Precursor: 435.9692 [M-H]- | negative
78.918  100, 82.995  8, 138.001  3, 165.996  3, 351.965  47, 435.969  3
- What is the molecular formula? C18H16BrNO3S2
- Assign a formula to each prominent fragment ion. 165.996 C7H4NO2S-; 138.001 C6H4NOS-; 82.995 C4H3S-; 78.918 Br-
- Total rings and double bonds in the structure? 11
- Structure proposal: COc1ccc(Br)c(C(=O)NCC(O)(c2ccsc2)c2cccs2)c1
- Instrument: Orbitrap ID-X
- Collision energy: NCE 15/20/60 merged
